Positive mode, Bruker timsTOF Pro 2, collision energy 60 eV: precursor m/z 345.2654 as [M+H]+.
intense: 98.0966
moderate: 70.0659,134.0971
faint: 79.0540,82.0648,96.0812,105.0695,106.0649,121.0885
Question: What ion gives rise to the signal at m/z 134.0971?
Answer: C9H12N+
Question: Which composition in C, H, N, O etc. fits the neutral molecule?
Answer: C20H32N4O
Question: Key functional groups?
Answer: amide, tertiary amine, aniline nitrogen, benzene ring, piperidine, piperazine
Question: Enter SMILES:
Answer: Cc1cccc(C)c1NCC(=O)N1CCN(C2CCCN(C)C2)CC1
